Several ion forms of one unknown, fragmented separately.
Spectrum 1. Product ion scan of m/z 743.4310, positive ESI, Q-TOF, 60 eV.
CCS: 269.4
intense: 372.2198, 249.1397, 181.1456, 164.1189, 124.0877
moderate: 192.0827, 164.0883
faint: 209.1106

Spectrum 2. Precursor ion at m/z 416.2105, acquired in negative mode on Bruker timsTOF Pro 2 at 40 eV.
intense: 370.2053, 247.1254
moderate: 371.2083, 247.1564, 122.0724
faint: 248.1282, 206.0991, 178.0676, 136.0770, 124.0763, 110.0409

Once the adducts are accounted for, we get 371.2119 from 743.4310 as [2M+H]+, 371.2123 from 416.2105 as [M+HCOO]-.
What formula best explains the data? C20H26FN5O
What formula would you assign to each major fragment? from the [2M+H]+ precursor, 372.2198 C20H27FN5O+; 249.1397 C14H18FN2O+
What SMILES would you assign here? CC(C)(NC(=O)C1CCN(c2ccccc2F)C1)c1nnc2n1CCCC2
